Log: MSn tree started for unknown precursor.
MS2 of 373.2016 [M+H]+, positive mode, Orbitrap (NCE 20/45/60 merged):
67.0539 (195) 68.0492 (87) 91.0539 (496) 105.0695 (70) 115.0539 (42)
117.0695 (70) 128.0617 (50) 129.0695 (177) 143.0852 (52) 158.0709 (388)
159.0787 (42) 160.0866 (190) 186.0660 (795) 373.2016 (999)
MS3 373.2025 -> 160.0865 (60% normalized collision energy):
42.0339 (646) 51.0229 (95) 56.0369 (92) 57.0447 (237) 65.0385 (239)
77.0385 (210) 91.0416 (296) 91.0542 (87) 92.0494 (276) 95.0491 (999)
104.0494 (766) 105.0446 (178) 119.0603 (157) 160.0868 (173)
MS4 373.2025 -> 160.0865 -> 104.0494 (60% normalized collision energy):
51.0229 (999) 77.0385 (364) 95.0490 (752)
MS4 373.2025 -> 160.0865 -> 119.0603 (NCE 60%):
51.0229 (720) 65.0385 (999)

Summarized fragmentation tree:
C23H25N4O+ -(C14H15NO)-> C9H10N3+ -(C2H4N2)-> C7H6N+
C23H25N4O+ -(C14H15NO)-> C9H10N3+ -(C2H3N)-> C7H7N2+
Molecular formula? C23H24N4O. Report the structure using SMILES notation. Cc1nc(-c2ccc(C(=O)N3C4CCC3CC(c3ccccc3)C4)cc2)n[nH]1.
